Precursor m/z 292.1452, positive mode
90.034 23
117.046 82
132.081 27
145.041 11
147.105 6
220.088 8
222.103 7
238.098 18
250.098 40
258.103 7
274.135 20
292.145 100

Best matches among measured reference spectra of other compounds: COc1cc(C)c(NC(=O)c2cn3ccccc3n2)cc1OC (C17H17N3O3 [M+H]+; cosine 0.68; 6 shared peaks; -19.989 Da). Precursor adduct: [M+H]+. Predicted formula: C18H17N3O. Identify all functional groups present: amide, nitrile, benzene ring, pyridine. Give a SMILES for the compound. Cc1nc(C(=O)N2c3ccccc3CCC2C)ccc1C#N. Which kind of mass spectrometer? Bruker timsTOF Pro 2. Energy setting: 20/40/60 eV combined. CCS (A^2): 171.5.
